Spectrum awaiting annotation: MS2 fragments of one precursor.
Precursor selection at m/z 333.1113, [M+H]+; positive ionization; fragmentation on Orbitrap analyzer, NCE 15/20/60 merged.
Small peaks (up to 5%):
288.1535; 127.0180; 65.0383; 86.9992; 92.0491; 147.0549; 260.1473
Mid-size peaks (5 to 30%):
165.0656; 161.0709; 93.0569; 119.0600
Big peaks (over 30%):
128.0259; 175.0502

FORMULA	C16H17ClN4O2
SMILES	CN(Cc1cc(Cl)cn1C)C(=O)c1ccc2[nH]c(=O)n(C)c2c1
